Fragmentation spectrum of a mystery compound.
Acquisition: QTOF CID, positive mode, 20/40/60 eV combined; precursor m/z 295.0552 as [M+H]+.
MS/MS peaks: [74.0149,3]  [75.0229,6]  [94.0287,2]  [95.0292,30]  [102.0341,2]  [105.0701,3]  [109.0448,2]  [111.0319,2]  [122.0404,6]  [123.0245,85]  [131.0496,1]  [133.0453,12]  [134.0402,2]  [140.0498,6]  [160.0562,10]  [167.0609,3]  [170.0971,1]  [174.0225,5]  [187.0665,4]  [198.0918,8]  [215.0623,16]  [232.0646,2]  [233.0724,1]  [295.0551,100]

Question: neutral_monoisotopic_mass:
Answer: 294.0474
Question: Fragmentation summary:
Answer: 215.0623 C12H8FN2O+, 187.0665 C11H8FN2+, 123.0245 C7H4FO+, 122.0404 C7H5FN+, 95.0292 C6H4F+, 75.0229 C6H3+
Question: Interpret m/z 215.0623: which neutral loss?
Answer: CH4O2S
Question: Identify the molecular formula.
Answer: C13H11FN2O3S
Question: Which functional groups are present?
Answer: amide; benzene ring; pyridine; aryl fluoride
Question: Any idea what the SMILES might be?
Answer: CS(=O)(=O)c1ccc(NC(=O)c2ccccc2F)cn1
